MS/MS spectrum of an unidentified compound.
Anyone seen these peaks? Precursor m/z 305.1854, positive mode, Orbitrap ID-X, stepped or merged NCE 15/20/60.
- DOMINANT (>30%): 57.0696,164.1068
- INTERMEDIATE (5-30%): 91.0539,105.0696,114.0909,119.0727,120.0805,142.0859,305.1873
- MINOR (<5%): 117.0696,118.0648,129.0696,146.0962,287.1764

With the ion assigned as [M+H]+, the free molecule has mass 305.1854 - 1.0073 = 304.1781.
At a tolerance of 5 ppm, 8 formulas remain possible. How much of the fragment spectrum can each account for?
C11H25N6O2P +1.5 ppm, 93%
C17H24N2O3 -1.9 ppm, 99%
C10H21FN8O2 +3.2 ppm, 93%
Formula C17H24N2O3 matches the most product ion signal (-1.9 ppm, 7 rings plus double bonds).
The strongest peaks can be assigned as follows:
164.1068 C10H14NO+, loss of C7H11NO2
142.0859 C7H12NO2+, loss of C10H13NO
120.0805 C8H10N+, loss of C9H15NO3
114.0909 C6H12NO+, loss of C11H13NO2
105.0696 C8H9+, loss of C9H16N2O3
91.0539 C7H7+, loss of C10H18N2O3; benzyl/tropylium
57.0696 C4H9+, loss of C13H16N2O3; butyl cation
Note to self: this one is CC(C)(C)C(=O)NCC(=O)N1CCOC(c2ccccc2)C1, C17H24N2O3.
